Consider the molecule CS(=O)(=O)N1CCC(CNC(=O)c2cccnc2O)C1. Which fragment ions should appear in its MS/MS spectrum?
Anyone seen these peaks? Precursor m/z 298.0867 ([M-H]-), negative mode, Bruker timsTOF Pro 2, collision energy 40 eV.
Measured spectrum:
94.0304 / 47
137.0355 / 7
150.0440 / 7
163.0509 / 15
177.0674 / 47
218.0940 / 53
220.1097 / 100
298.0883 / 10
